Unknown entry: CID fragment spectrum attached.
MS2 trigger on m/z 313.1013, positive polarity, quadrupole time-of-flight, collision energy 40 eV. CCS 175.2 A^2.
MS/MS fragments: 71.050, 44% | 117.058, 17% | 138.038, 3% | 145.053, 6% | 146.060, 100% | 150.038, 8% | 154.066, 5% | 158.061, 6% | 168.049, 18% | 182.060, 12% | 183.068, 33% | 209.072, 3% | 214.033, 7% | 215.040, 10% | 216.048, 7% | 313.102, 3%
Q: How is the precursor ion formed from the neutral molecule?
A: [M+H]+
Q: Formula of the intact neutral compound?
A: C17H16N2O2S
Q: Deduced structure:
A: c1cnc2ccc(OCc3csc(C4CCCO4)n3)cc2c1
